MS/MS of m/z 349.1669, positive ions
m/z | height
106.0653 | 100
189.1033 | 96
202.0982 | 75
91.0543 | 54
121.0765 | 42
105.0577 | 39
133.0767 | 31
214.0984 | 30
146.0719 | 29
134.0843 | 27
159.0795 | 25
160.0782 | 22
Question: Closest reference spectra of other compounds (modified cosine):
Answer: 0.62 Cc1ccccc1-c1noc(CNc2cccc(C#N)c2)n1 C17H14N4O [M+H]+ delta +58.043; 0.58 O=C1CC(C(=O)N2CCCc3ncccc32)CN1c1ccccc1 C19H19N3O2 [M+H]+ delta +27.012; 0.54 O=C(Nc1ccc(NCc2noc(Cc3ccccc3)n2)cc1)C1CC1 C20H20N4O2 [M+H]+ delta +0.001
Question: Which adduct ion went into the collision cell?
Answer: [M+H]+
Question: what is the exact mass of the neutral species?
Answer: 348.1586
Question: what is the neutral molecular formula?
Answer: C20H20N4O2
Question: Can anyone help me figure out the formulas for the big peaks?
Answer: 214.0984 C12H12N3O+, 189.1033 C11H13N2O+, 146.0719 C8H8N3+, 133.0767 C8H9N2+, 121.0765 C7H9N2+, 106.0653 C7H8N+, 105.0577 C7H7N+, 91.0543 C7H7+
Question: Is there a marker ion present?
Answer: 91.0543 = benzyl/tropylium
Question: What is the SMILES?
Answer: O=C1CCCN1c1ccc(NCc2noc(Cc3ccccc3)n2)cc1
Question: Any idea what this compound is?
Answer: 1-(4-{[(5-benzyl-1,2,4-oxadiazol-3-yl)methyl]amino}phenyl)pyrrolidin-2-one
Question: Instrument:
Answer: Bruker timsTOF Pro 2
Question: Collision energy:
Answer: 60 eV
Question: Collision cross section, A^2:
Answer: 190.5
